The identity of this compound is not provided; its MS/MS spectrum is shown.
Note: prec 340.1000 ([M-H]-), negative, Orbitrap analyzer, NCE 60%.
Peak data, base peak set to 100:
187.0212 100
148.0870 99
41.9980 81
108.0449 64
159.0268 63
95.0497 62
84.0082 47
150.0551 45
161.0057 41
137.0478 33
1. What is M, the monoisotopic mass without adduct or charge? 341.1086
2. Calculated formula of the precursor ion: C19H18NO3S-
3. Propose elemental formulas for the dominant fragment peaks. 187.0212 C11H7OS-, 159.0268 C10H7S-, 108.0449 C6H6NO-, 95.0497 C6H7O-, 41.9980 CNO-
4. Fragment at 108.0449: C6H6NO-
5. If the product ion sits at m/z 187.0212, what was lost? C8H11NO2
6. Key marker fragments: 41.9980 = cyanate
7. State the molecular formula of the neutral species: C19H19NO3S
8. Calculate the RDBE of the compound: 11
9. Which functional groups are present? amide, alcohol, benzene ring, furan, thiophene
10. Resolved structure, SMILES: c1(C)cc(C(=O)NCC(O)c2ccc(-c3ccsc3)cc2)c(C)o1
